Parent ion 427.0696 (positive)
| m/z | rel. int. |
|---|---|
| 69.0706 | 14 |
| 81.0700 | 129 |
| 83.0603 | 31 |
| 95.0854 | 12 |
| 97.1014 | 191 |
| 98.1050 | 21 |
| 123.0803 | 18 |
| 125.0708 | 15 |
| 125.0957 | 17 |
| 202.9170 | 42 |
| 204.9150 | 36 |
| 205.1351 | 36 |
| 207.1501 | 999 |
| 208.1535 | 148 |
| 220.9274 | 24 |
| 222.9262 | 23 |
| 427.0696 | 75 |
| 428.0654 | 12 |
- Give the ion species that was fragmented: [M+H]+
- Composition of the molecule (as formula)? C18H23BrN2O3S
- Formula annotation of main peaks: 207.1501 C12H19N2O+, 205.1351 C12H17N2O+, 202.9170 C6H4BrOS+, 97.1014 C7H13+, 83.0603 C4H7N2+, 81.0700 C6H9+
- Any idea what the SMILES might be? CC1CCC(Cc2nc(C(C)(C)S(=O)(=O)c3ccc(Br)cc3)no2)C1
- MS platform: Bruker timsTOF Pro 2
- CE: stepped 20/40/60 eV
- CCS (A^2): 193.3
